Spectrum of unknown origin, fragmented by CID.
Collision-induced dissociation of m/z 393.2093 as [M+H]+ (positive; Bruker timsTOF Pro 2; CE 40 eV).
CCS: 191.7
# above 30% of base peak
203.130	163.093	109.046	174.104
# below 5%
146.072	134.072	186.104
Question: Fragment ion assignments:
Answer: 163.093 C11H12F+; 109.046 C7H6F+
Question: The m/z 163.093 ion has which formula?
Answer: C11H12F+
Question: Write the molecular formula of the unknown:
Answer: C23H25FN4O
Question: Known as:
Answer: 1-[1-(4-fluorophenyl)cyclopentanecarbonyl]-3-{[1,2,4]triazolo[4,3-a]pyridin-3-yl}piperidine
Question: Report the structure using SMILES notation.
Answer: O=C(N1CCCC(c2nnc3ccccn23)C1)C1(c2ccc(F)cc2)CCCC1
